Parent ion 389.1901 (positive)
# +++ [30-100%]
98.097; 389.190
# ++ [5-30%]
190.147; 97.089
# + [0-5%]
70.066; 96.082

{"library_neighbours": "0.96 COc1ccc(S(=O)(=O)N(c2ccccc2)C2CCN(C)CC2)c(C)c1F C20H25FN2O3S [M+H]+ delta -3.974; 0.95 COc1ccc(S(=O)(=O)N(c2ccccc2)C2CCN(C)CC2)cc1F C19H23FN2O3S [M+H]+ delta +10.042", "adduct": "[M+H]+", "formula": "C21H28N2O3S", "name": "2-methoxy-3,5-dimethyl-N-(1-methylpiperidin-4-yl)-N-phenylbenzene-1-sulfonamide", "smiles": "COc1c(C)cc(C)cc1S(=O)(=O)N(c1ccccc1)C1CCN(C)CC1", "instrument": "Bruker timsTOF Pro 2", "collision_energy": "20 eV", "ccs": "187.8"}
